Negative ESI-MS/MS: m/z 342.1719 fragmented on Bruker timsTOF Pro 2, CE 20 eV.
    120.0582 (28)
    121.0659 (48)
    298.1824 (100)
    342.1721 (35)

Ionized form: [M-H]-
Formula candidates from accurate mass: C20H25NO4 (+2.4 ppm), C11H30N5O3PS (-4.4 ppm), C18H22FN5O (-4.8 ppm), C20H26ClN3 (-6.8 ppm), C13H30FN3O2S2 (+8.2 ppm); 37 CHNOPSFCl formulas within 10 ppm
Formula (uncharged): C20H25NO4
Determine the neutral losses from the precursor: CO2 (carbon dioxide) to 298.1824
Resolved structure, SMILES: Cc1ccc(C)c(OC2CCN(Cc3cc(C)c(C(=O)O)o3)CC2)c1
Identify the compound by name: 5-{[4-(2,5-dimethylphenoxy)piperidin-1-yl]methyl}-3-methylfuran-2-carboxylic acid
